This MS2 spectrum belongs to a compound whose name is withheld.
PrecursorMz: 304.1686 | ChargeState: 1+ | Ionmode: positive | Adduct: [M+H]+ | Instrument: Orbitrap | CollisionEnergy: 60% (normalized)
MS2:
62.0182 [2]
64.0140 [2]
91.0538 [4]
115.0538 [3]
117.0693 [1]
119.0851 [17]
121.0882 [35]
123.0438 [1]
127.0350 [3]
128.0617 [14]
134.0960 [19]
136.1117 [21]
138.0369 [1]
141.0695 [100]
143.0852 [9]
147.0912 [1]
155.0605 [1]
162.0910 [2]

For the [M+H]+ case the neutral comes to 304.1686 - 1.0073 = 303.1613 Da.
We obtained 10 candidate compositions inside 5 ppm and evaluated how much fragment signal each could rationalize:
C14H18FN7 +1.8 ppm, 94%
C11H19F2N7O -1.9 ppm, 49%
C21H21NO -3.3 ppm, 95%
m/z 162.0910 cannot arise from C14H18FN7, but from C21H21NO it is readily C10H12NO+.
Note: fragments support C21H21NO best. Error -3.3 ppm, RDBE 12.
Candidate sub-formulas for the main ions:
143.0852 C11H11+, loss of C10H11NO
141.0695 C11H9+, loss of C10H13NO
136.1117 C9H14N+, loss of C12H8O
134.0960 C9H12N+, loss of C12H10O
128.0617 C10H8+, loss of C11H14NO
121.0882 C8H11N+, loss of C13H11O
119.0851 C9H11+, loss of C12H11NO
Cleaved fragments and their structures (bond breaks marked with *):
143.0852 *Cc1cccc2ccccc12
141.0695 *Cc1cccc2ccccc12
136.1117 *Nc1c(C)cc(C)cc1C
134.0960 *Nc1c(C)cc(C)cc1C
Verdict: Cc1cc(C)c(NC(=O)Cc2cccc3ccccc23)c(C)c1 (formula C21H21NO).
